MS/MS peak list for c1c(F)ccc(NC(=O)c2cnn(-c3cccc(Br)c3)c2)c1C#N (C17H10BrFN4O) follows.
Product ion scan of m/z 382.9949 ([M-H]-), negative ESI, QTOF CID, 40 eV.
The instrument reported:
peak	m/z (Th)	Relative intensity %	label
1	78.919	47	Br-
2	135.036	33	C7H4FN2-
3	141.045	23	C9H5N2-
4	159.036	6
5	161.015	12	C8H2FN2O-
6	169.961	17
7	193.961	5
8	220.972	100	C9H6BrN2-
Ion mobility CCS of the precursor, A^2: 183.8
